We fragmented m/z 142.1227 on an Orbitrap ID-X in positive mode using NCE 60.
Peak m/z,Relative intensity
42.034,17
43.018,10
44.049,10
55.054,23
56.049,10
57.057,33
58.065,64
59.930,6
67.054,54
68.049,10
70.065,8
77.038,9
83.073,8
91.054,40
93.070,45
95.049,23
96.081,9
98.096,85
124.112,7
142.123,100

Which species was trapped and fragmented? [M+H]+. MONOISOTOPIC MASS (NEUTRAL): 141.1154. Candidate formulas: C8H15NO (+0.4 ppm). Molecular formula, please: C8H15NO. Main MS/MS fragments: 98.096 C6H12N+; 95.049 C6H7O+; 93.070 C7H9+; 91.054 C7H7+; 67.054 C5H7+; 58.065 C3H8N+; 57.057 C3H7N+; 55.054 C4H7+. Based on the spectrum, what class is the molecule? Alkaloids and derivatives > Tropane alkaloids. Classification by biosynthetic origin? Alkaloids / Ornithine alkaloids / Tropane alkaloids. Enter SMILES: CN1C2CCC1CC(O)C2. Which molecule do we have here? Tropine. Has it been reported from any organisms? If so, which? Duboisia myoporoides, Datura inoxia, Hyoscyamus albus and 24 more.
